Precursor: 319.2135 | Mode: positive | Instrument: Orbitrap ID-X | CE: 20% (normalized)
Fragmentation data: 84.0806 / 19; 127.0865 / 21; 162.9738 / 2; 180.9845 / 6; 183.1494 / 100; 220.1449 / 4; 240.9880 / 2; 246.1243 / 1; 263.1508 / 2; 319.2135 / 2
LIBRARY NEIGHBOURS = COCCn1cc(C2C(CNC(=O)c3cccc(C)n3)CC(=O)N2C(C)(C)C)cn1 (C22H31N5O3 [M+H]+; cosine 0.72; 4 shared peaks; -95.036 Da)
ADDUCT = [M+H]+
FORMULA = C17H26N4O2
PRECURSOR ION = C17H27N4O2+
SMILES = CC(C)(C)NC(=O)N1CCC(COc2ccc(C3CC3)nn2)C1
